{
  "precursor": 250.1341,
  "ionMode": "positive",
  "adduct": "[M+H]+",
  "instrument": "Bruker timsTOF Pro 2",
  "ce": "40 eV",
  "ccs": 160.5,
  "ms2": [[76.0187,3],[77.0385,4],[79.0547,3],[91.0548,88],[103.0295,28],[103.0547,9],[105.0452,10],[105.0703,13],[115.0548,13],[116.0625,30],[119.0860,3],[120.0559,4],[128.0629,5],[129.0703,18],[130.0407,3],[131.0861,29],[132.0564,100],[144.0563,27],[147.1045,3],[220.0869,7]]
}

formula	C16H15N3
groups	aniline nitrogen, nitrile, benzene ring, pyridine
smiles	CC1c2ccccc2CCN1c1cccc(C#N)n1
